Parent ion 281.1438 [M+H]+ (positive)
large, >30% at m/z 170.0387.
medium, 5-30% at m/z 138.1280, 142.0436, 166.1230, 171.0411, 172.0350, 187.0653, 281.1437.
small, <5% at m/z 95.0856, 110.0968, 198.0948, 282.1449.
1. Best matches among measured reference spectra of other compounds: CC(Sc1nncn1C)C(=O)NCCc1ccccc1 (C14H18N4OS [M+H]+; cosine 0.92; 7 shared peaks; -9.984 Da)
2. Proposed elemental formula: C13H20N4OS
3. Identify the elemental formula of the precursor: C13H21N4OS+
4. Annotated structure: CC(Sc1nncn1C)C(=O)NCC1(C2CC2)CC1
5. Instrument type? Bruker timsTOF Pro 2
6. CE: 20 eV
7. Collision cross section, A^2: 168.1
